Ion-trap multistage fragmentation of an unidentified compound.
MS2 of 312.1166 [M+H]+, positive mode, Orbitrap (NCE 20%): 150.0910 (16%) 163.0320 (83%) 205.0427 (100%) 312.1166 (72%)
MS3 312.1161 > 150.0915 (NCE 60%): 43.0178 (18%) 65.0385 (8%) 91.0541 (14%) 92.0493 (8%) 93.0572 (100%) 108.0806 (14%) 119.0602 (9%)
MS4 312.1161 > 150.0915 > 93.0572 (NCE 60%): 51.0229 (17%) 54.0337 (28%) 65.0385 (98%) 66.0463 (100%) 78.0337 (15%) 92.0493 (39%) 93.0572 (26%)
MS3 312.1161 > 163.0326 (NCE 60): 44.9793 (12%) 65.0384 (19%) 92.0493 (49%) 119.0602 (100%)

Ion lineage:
C17H18N3OS+ -(C8H6N2S)-> C9H12NO+ -(C3H5O)-> C6H7N+
C17H18N3OS+ -(C9H11NO)-> C8H7N2S+
- Chemical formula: C17H17N3OS
- In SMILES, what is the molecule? Cc1ccc(NC(=O)CSCc2nc3ccccc3[nH]2)cc1
